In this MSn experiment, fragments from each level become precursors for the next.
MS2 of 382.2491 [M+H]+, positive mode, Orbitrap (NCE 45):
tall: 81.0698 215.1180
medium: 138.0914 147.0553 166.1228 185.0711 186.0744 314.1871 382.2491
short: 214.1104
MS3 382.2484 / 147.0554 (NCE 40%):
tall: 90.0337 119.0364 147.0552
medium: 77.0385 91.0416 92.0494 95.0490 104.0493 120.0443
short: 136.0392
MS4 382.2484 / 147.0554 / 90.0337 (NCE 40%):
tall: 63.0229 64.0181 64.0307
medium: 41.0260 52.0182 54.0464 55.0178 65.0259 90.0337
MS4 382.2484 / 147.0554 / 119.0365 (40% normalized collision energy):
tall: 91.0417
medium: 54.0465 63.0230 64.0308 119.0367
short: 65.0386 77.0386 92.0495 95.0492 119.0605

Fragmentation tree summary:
C23H32N3O2+, minus C15H25NO gives C8H7N2O+, minus C2H3NO gives C6H4N+
C23H32N3O2+, minus C15H25NO gives C8H7N2O+, minus CH2N gives C7H5NO+
1. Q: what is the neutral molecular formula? C23H31N3O2
2. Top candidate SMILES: C(=O)(Nc1ccc(N2CC3CCC2C3)cc1)C(=O)N1CCC(C)(C2CC2)CC1
